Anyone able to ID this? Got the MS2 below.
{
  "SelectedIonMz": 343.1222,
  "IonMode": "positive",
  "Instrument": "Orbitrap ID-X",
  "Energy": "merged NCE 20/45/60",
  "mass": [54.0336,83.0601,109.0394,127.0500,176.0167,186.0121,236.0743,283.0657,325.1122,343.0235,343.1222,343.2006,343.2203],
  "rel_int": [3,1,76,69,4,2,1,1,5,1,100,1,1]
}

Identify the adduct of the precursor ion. [M+H]+
MolecularFormula: C17H18N4O2S
Functional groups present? amide; benzene ring; pyrazole; thiazole
Enter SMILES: CCCOc1ccc(-c2csc(NC(=O)c3ccn(C)n3)n2)cc1
